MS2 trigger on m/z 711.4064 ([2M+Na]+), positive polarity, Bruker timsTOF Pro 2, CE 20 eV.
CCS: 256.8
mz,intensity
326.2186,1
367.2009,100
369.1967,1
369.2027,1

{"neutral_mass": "344.2100", "formula": "C20H28N2O3"}
